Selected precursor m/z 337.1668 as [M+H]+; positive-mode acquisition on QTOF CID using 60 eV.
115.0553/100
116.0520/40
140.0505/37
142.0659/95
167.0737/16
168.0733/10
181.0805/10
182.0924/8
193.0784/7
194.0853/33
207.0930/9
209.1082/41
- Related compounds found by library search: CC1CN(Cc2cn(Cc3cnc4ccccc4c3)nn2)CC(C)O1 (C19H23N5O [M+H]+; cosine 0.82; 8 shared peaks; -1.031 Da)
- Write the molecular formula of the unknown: C19H20N4O2
- Formula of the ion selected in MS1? C19H21N4O2+
- Peak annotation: 209.1082 C14H13N2+, 207.0930 C14H11N2+, 194.0853 C13H10N2+, 193.0784 C13H9N2+, 167.0737 C12H9N+, 142.0659 C10H8N+, 140.0505 C10H6N+
- Anyone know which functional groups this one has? alcohol; benzene ring; pyridine; pyrrolidine
- Annotation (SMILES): c1(C2CCN(c3nc4ccccc4cc3CO)C2)nc(C2CC2)no1
